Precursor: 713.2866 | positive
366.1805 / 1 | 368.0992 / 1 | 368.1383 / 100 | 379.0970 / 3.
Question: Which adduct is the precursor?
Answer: [2M+Na]+
Question: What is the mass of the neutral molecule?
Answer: 345.1489
Question: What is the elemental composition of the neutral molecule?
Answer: C18H20FN3O3
Question: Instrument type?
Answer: Bruker timsTOF Pro 2
Question: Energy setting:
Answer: 20/40/60 eV combined
Question: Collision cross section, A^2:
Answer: 240.1
